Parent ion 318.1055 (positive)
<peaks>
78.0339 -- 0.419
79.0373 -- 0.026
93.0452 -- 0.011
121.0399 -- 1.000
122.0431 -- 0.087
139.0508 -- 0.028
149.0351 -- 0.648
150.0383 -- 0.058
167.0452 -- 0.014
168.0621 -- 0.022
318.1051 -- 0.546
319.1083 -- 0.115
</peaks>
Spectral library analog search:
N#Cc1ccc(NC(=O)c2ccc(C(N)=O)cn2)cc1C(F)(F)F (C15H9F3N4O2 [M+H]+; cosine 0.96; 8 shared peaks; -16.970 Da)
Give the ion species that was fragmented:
[M+H]+
Neutral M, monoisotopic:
317.0976
Which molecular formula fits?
C16H13F2N3O2
Which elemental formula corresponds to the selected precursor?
C16H14F2N3O2+
DBE:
11
Structure, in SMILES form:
N1(C(=O)c2ccc(C(N)=O)cn2)CCCc2c(F)cc(F)cc21
MS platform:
Bruker timsTOF Pro 2
Collision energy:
20/40/60 eV combined
CCS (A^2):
172.4
